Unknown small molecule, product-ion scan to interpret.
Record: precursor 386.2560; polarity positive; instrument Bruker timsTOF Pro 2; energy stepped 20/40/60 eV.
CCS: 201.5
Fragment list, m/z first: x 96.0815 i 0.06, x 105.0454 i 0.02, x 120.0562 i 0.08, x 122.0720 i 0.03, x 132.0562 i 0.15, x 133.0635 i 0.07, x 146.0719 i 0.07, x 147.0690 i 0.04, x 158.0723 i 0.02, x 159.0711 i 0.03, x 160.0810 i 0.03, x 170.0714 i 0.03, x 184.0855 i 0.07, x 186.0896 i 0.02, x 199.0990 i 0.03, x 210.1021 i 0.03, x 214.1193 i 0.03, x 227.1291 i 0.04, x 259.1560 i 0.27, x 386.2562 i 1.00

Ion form [M+H]+; neutral M computed as 386.2560 - 1.0073 = 385.2487.
Formula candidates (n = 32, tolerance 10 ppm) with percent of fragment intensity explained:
C19H36N3O3P -1.8 ppm, 67%
C21H31N5O2 +2.5 ppm, 92%
C19H30F3N5 +8.8 ppm, 69%
C21H36FNO2S +9.5 ppm, 83%
The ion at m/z 184.0855 discriminates the candidates: C21H31N5O2 gives C11H10N3+, while C21H36FNO2S offers no subformula.
Of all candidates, C21H31N5O2 explains the product ions best (+2.5 ppm, RDBE 9).
What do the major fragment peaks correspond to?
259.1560 C14H19N4O+, loss of C7H13NO
227.1291 C13H15N4+, loss of C8H17NO2
199.0990 C11H11N4+, loss of C10H21NO2
184.0855 C11H10N3+, loss of C10H22N2O2
132.0562 C7H6N3+, loss of C14H26N2O2
96.0815 C6H10N+, loss of C15H22N4O2
Final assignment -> 4-(methoxymethyl)-1-{3-[4-(methoxymethyl)piperidin-1-yl]pyrido[2,3-b]pyrazin-2-yl}piperidine, C21H31N5O2, COCC1CCN(c2nc3cccnc3nc2N2CCC(COC)CC2)CC1
